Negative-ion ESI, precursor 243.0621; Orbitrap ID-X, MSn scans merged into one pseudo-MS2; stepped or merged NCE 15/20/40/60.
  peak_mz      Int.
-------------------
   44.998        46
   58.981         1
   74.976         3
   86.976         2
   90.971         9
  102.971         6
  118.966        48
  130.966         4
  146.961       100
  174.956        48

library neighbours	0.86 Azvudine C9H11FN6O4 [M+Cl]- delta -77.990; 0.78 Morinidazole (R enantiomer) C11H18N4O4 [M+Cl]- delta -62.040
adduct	[M-H]-
neutral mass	244.0695
formula	C9H12N2O6
smiles	O=c1[nH]cc(C2OC(CO)C(O)C2O)c(=O)[nH]1
name	Pseudouridine
